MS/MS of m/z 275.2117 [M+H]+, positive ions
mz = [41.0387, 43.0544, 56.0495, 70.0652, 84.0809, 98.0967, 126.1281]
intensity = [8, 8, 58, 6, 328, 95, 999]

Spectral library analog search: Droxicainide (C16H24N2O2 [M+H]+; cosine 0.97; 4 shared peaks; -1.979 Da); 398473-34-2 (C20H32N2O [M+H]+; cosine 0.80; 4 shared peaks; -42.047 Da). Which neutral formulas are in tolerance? C17H26N2O (-0.3 ppm), C14H27FN2O2 (-4.5 ppm). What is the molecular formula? C17H26N2O. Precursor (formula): C17H27N2O+. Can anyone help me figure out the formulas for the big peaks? 126.1281 C8H16N+, 98.0967 C6H12N+, 84.0809 C5H10N+, 56.0495 C3H6N+. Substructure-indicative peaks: 84.0809 = tetrahydropyridinium (piperidine type). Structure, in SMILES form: CCCN1CCCCC1C(=O)Nc1c(C)cccc1C. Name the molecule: Ropivacaine. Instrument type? Orbitrap ID-X. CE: 60% (normalized).
